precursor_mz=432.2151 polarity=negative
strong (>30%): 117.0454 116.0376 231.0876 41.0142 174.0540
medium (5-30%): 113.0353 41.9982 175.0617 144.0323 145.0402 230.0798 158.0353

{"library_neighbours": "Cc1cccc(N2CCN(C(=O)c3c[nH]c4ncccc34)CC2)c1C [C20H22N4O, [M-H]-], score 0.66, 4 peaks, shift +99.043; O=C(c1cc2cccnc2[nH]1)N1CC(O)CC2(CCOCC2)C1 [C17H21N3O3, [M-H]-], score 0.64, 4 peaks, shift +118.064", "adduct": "[M-H]-", "formula": "C23H27N7O2", "groups": "amide; aniline nitrogen; benzene ring", "smiles": "CCC(=O)NNC(=O)c1ccc(-n2nnnc2C2(Nc3ccccc3)CCCCC2)cc1", "instrument": "Orbitrap ID-X, MSn scans merged into one pseudo-MS2", "collision_energy": "stepped or merged NCE 20/30/40/60"}
